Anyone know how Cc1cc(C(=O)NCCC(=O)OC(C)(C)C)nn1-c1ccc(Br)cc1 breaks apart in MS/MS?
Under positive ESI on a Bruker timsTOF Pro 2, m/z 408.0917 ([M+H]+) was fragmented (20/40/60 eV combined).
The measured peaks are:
(184.064 1.00) (352.030 0.48)
(408.093 0.15) (262.982 0.12)
(158.085 0.11) (236.999 0.09)
(143.037 0.08) (183.056 0.06)
(115.042 0.05) (156.069 0.05)
(292.008 0.04) (157.076 0.04)
(334.019 0.04) (117.058 0.03)
(129.058 0.03)
